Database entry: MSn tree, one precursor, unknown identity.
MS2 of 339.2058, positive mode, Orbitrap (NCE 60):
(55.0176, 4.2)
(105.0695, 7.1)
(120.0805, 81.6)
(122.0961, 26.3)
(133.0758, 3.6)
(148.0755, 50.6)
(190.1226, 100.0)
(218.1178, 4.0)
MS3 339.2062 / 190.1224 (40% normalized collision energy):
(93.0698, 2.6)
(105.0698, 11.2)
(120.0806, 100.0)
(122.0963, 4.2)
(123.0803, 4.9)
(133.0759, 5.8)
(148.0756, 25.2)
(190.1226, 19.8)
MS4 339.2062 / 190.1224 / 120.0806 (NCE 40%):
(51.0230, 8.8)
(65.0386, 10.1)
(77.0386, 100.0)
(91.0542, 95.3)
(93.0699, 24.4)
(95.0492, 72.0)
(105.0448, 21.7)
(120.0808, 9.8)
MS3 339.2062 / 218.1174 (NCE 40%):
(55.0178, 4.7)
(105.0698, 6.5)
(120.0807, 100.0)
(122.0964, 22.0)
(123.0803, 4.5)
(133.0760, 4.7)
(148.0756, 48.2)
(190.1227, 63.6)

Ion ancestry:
C21H27N2O2+, minus C9H11NO gives C12H16NO+, minus C4H6O gives C8H10N+
C21H27N2O2+, minus C8H11N gives C13H16NO2+
1. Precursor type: [M+H]+
2. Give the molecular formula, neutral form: C21H26N2O2
3. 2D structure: Cc1ccc(NC(=O)CCCC(=O)Nc2ccc(C)c(C)c2)cc1C
4. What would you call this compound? N,N'-bis(3,4-dimethylphenyl)pentanediamide
